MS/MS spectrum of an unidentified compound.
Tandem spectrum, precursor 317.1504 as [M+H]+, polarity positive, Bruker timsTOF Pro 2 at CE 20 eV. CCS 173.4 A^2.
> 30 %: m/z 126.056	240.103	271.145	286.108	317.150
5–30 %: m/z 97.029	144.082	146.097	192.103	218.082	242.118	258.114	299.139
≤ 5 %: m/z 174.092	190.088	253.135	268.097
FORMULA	C17H20N2O4
SMILES	CNC(=O)C1(C(=O)N2CCC(C(=O)O)(c3ccccc3)C2)CC1
